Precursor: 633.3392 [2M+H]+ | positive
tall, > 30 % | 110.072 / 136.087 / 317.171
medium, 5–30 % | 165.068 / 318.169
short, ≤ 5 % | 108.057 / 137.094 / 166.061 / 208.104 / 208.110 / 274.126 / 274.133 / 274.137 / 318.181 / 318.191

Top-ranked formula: C15H20N6O2. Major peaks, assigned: 317.171 C15H21N6O2+, 166.061 C7H8N3O2+, 165.068 C8H9N2O2+, 136.087 C7H10N3+, 110.072 C5H8N3+. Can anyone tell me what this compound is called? 6-oxo-1-propyl-N-(1-{5H,6H,7H-pyrrolo[2,1-c][1,2,4]triazol-3-yl}ethyl)-1,6-dihydropyridazine-3-carboxamide. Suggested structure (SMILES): CCCn1nc(C(=O)NC(C)c2nnc3n2CCC3)ccc1=O. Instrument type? Bruker timsTOF Pro 2. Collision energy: 60 eV.
